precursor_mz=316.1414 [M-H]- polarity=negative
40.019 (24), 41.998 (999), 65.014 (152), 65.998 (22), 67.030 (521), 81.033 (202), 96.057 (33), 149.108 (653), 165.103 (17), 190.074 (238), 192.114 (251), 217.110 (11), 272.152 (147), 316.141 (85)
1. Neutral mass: 317.1488
2. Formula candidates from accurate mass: C15H19N5O3 (-0.4 ppm), C11H23F3N3O2P (+2.1 ppm), C9H20N9O2P (+2.9 ppm), C9H25Cl2N7O (-3.4 ppm); 16 CHNOPSFCl formulas within 5 ppm
3. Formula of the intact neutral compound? C15H19N5O3
4. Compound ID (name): 2-[3-(1-cyclohexyl-1H-pyrazole-4-amido)-1H-pyrazol-1-yl]acetic acid
5. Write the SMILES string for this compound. O=C(O)Cn1ccc(NC(=O)c2cnn(C3CCCCC3)c2)n1
6. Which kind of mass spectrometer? Orbitrap ID-X, MSn scans merged into one pseudo-MS2
7. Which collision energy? NCE 20/30/40/60 merged
